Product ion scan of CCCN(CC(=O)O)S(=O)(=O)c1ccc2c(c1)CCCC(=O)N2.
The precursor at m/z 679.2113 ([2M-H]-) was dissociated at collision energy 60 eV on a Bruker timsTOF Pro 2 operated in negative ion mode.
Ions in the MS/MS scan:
+++ (>30%): 224.039 [C10H10NO3S-]
++ (5-30%): 160.077 [C10H10NO-], 281.096 [C13H17N2O3S-]
